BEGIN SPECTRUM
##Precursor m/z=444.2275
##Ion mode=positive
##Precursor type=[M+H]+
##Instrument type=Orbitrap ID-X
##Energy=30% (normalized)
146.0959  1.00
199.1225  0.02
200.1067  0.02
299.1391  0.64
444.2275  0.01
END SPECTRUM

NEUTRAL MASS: 443.2209
FORMULA: C27H29N3O3
PRECURSOR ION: C27H30N3O3+
FRAGMENTS: 299.1391 C17H19N2O3+; 146.0959 C10H12N+
SMILES: C1CC(C2C(=O)Nc3ccccc32)CCN1C(=O)C1CC(=O)N(c2ccc3c(c2)CCC3)C1
